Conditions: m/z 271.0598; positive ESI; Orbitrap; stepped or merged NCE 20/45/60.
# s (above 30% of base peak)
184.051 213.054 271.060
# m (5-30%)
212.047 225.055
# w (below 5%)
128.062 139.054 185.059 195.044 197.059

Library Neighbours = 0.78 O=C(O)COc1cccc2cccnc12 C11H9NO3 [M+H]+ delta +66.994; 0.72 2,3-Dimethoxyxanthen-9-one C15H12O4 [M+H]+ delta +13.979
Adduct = [M+H]+
Neutral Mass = 270.0528
Formula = C15H10O5
Smiles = O=C(O)COc1ccc2c(=O)c3ccccc3oc2c1
